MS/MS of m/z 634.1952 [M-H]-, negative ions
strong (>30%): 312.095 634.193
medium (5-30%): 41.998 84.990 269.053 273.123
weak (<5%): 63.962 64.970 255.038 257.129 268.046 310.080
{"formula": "C29H32F3N5O6S", "precursor_ion": "C29H31F3N5O6S-", "fragments": "84.990 CF3O-, 63.962 O2S-, 41.998 CNO-", "smiles": "Cc1cc(N2C(=O)NC(=O)C2(C)C)cc(C)c1CCS(=O)(=O)N1CCC2(CC1)N=C(c1ccc(OC(F)(F)F)cc1)NC2=O", "instrument": "Orbitrap ID-X, MSn scans merged into one pseudo-MS2", "collision_energy": "merged NCE 20/40/45/60"}
